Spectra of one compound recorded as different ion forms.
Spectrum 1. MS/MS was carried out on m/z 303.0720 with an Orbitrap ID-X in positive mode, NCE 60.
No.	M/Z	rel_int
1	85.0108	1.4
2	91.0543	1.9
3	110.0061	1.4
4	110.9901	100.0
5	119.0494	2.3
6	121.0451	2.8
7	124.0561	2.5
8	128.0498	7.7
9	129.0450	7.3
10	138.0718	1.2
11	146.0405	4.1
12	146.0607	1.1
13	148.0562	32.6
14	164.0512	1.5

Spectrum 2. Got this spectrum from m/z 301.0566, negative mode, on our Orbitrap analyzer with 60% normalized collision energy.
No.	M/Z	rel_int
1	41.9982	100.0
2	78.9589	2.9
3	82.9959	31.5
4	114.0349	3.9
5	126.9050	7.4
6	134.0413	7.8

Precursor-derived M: 302.0647 from 303.0720 as [M+H]+; 302.0639 from 301.0566 as [M-H]-.
Q: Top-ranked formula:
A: C14H11FN4OS
Q: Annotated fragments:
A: from the [M-H]- precursor, 82.9959 C4H3S-, 41.9982 CNO-
Q: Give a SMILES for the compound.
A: c1ccsc1C(=O)NCc1cn(-c2ccc(F)cc2)nn1
